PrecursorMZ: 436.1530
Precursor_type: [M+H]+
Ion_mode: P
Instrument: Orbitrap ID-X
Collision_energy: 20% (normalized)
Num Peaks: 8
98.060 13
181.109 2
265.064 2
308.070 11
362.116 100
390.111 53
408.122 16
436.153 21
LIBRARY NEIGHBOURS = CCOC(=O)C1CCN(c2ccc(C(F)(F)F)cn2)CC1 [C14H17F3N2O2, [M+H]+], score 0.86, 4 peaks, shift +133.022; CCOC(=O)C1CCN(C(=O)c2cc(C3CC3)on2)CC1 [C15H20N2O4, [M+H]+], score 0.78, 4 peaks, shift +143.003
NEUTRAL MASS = 435.1464
CANDIDATE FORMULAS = C18H27FNO8P (-0.2 ppm), C20H25N3O6S (-1.6 ppm), C22H26ClNO6 (+2.0 ppm), C13H22FN9O5S (+2.0 ppm), C16H32F2NO4PS2 (-4.9 ppm); 95 CHNOPSFCl formulas within 5 ppm
FORMULA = C20H25N3O6S
FRAGMENTS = 408.122 C18H22N3O6S+, 390.111 C18H20N3O5S+, 362.116 C17H20N3O4S+, 308.070 C13H14N3O4S+, 98.060 C5H8NO+
NEUTRAL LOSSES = C2H4 (ethylene) to 408.122; C2H6O (ethanol) to 390.111
GROUPS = ester, amide, sulfonamide, benzene ring, piperidine, pyrrolidine
SMILES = CCOC(=O)C1CCN(S(=O)(=O)c2ccc3onc(C(=O)N4CCCC4)c3c2)CC1
NAME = ETHYL 1-{[3-(PYRROLIDINE-1-CARBONYL)-1,2-BENZOXAZOL-5-YL]SULFONYL}PIPERIDINE-4-CARBOXYLATE
